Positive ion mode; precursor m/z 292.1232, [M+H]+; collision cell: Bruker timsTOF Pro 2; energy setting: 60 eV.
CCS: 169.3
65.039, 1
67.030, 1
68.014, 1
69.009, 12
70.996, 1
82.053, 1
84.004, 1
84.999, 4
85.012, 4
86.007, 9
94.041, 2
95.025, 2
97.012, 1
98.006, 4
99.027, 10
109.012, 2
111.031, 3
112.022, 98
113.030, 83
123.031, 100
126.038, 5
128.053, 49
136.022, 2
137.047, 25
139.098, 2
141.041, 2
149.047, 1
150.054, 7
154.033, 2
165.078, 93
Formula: C13H17N5OS
Fragments: 165.078 C7H9N4O+; 123.031 C4H3N4O+; 112.022 C5H6NS+
Smiles: CC(C)c1ncsc1C(=O)Nc1nnc2n1CCCC2
